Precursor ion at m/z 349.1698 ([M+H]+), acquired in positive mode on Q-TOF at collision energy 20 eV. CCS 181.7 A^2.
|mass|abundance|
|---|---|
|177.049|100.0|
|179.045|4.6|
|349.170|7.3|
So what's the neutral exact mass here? 348.1620. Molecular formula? C17H24N4O2S. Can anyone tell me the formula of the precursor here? C17H25N4O2S+. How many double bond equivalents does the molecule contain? 8. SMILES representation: CCOC(=O)NC1CCCN(Cc2cn(C)nc2-c2cccs2)C1. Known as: ethyl N-(1-{[1-methyl-3-(thiophen-2-yl)-1H-pyrazol-4-yl]methyl}piperidin-3-yl)carbamate.
